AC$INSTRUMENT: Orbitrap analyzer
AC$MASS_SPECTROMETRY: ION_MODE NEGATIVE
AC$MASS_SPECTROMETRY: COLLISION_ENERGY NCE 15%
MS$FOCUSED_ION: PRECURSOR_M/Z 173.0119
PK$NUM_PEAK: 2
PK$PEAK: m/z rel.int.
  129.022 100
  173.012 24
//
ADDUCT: [M-H]-
CANDIDATE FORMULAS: C5H7N2O3P (-1.4 ppm), C6H7ClN2O2 (-2.5 ppm)
FORMULA: C6H7ClN2O2
FRAGMENTS: 129.022 C5H6ClN2-
SMILES: Cc1c(Cl)cnn1CC(=O)O
